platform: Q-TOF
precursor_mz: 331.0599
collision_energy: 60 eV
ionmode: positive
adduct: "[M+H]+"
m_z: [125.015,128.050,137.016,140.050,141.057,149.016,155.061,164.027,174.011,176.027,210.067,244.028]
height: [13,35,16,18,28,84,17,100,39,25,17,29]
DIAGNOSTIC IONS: 125.015 = chlorobenzyl
FORMULA: C15H11ClN4O3
GROUPS: phenol; benzene ring; pyrimidine; aryl chloride
SMILES: O=c1[nH]c(=O)c2nc(C=Cc3ccc(Cl)cc3)c(O)nc2n1C
